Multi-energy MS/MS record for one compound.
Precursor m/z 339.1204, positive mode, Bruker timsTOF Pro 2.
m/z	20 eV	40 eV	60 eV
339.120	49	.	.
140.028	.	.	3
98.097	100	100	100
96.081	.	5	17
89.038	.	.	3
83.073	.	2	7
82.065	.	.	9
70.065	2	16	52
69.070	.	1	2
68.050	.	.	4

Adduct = [M+H]+
Fragments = 98.097 C6H12N+; 96.081 C6H10N+; 70.065 C4H8N+
Formula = C16H22N2O2S2
Smiles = CCN(C1CCN(C)CC1)S(=O)(=O)c1csc2ccccc12
